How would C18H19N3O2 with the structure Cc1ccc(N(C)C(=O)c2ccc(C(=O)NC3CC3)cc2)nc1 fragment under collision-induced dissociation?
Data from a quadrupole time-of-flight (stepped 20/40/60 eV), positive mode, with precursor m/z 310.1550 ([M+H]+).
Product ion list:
76.031 <0.092>; 77.039 <0.047>; 104.026 <0.756>; 105.071 <0.052>; 115.055 <0.147>; 117.058 <0.558>; 130.029 <0.037>; 132.021 <0.114>; 132.081 <0.048>; 133.066 <0.067>; 145.053 <0.080>; 146.097 <0.041>; 158.084 <0.034>; 160.076 <0.328>; 173.108 <0.235>; 174.105 <0.050>; 188.071 <0.663>; 201.103 <1.000>; 253.097 <0.099>; 310.155 <0.937>
